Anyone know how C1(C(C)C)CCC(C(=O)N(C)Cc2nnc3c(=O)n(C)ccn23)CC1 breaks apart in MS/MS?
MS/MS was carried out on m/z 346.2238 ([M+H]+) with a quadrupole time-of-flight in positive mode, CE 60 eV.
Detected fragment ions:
mz_values = np.array([151.0624,83.0857,96.0560,126.0669,69.0704,124.0512,97.0402,109.0400])
intensity_values = np.array([100,33,20,18,10,7,4,3])
assignment = ["C6H7N4O+","C6H11+","","","C5H9+","","",""]
Ion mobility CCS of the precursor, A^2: 192.8
